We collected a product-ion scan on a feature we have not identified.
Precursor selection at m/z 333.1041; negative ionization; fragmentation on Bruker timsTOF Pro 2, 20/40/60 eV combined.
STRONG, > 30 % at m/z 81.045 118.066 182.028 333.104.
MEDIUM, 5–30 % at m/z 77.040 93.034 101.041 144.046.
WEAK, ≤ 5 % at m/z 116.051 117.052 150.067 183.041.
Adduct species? [M-H]-. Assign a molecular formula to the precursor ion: C15H17N4O3S-. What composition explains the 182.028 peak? C8H8NO2S-. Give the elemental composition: C15H18N4O3S. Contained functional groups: sulfone; urea; benzene ring; pyrazole. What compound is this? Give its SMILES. Cc1cnn(CCNC(=O)NC2CS(=O)(=O)c3ccccc32)c1.
